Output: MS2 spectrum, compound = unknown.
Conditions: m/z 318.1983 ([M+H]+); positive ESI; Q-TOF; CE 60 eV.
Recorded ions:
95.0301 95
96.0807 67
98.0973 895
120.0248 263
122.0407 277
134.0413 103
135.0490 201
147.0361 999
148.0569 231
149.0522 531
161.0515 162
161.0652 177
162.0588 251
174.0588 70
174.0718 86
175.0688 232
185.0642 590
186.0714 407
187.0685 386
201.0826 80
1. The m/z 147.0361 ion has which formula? C8H4FN2+
2. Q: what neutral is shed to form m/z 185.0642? C6H17N2O
3. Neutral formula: C18H24FN3O
4. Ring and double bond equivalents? 8
5. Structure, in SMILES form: N#Cc1cc(F)ccc1N1CCC(OCCN2CCCC2)CC1
